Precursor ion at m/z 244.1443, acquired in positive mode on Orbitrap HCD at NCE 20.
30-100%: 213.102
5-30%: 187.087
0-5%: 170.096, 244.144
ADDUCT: [M+H]+
NEUTRAL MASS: 243.1372
FORMULA: C14H17N3O
PRECURSOR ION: C14H18N3O+
NEUTRAL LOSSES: CH5N (methylamine) to 213.102
NAME: Frovatriptan
SMILES: CNC1CCc2[nH]c3ccc(C(N)=O)cc3c2C1
